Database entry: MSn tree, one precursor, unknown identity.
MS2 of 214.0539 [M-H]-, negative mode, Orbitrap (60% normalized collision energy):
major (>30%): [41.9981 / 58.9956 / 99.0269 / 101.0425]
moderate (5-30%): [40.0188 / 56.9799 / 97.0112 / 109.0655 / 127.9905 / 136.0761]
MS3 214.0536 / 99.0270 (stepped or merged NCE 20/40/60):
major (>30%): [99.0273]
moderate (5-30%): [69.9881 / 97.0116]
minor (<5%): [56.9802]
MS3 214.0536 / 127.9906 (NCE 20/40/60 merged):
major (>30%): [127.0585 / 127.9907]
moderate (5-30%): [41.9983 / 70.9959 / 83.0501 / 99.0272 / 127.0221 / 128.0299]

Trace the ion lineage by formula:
C9H12NO3S-, minus C4H5NO3 gives C5H7S-
1. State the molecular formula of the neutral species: C9H13NO3S
2. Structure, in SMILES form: C1(C(=O)O)CSC2(CCCC2)C(=O)N1
3. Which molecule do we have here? (8S)-10-OXO-6-THIA-9-AZASPIRO[4.5]DECANE-8-CARBOXYLIC ACID
